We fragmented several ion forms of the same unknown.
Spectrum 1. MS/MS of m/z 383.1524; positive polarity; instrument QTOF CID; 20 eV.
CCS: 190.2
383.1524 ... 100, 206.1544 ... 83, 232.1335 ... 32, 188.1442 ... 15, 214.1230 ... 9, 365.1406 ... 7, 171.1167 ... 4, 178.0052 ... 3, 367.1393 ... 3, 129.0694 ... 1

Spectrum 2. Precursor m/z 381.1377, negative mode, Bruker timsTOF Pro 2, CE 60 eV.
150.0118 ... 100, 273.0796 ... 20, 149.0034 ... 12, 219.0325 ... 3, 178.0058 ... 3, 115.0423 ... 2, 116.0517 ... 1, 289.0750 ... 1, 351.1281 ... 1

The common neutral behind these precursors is 382.1451 from 383.1524 as [M+H]+, 382.1450 from 381.1377 as [M-H]-.
Give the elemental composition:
C22H23ClN2O2
Interpreted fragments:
from the [M+H]+ precursor, 365.1406 C22H22ClN2O+; 232.1335 C14H18NO2+; 214.1230 C14H16NO+; 206.1544 C13H20NO+; 188.1442 C13H18N+
Top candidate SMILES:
O=C(c1[nH]c2ccccc2c1Cl)N1CCCC(CO)(Cc2ccccc2)C1
